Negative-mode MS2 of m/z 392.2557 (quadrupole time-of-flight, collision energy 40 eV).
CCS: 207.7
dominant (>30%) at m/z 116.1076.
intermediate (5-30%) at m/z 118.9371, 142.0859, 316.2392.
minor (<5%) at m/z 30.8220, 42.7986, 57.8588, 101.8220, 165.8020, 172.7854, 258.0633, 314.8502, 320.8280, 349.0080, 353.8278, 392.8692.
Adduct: [M+HCOO]-
Formula: C20H33N3O2
Fragments: 316.2392 C19H30N3O-; 142.0859 C7H12NO2-; 116.1076 C6H14NO-
Smiles: CC(C)C(C)(CO)NC(=O)NCC1CCN(Cc2ccccc2)CC1
